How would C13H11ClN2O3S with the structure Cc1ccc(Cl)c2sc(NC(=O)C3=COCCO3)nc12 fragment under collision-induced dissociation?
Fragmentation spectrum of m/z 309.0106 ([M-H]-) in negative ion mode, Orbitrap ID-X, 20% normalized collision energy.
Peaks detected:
Big peaks [>30%]: 309.0094 | Mid-size peaks [5-30%]: 280.9781 / 196.9936
